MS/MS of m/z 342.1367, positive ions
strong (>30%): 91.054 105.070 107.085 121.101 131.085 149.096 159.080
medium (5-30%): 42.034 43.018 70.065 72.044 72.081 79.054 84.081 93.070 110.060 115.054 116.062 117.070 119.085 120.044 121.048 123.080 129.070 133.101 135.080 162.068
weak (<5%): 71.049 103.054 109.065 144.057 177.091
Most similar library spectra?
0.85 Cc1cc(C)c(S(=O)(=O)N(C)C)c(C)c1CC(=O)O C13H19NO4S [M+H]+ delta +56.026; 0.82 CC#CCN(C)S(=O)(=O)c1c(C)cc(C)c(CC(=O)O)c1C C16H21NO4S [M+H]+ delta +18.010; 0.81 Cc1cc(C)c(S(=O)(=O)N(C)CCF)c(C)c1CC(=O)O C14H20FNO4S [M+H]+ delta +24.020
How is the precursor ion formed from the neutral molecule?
[M+H]+
Which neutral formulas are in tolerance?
C18H20N3O2P (+0.3 ppm), C16H23NO5S (-0.8 ppm), C9H17F6N5O2 (+2.3 ppm), C13H21F2NO7 (+2.4 ppm), C16H21ClFN3O2 (-3.5 ppm); 26 CHNOPSFCl formulas within 5 ppm
Anyone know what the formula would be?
C16H23NO5S
Diagnostic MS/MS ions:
91.054 = benzyl/tropylium
Give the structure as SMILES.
Cc1cc(C)c(S(=O)(=O)N(C)C2CCOC2)c(C)c1CC(=O)O
Title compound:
2-{2,4,6-trimethyl-3-[methyl(oxolan-3-yl)sulfamoyl]phenyl}acetic acid
Which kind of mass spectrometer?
Orbitrap ID-X
CE:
60% (normalized)
